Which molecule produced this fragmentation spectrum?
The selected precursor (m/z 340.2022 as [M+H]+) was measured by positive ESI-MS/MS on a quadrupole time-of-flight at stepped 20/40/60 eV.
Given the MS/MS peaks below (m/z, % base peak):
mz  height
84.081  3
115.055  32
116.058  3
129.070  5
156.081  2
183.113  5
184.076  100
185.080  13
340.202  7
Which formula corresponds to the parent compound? C20H25N3O2. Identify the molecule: N-ethyl-1-(1-methyl-5-phenyl-1H-pyrrole-2-carbonyl)piperidine-3-carboxamide. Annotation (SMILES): CCNC(=O)C1CCCN(C(=O)c2ccc(-c3ccccc3)n2C)C1.
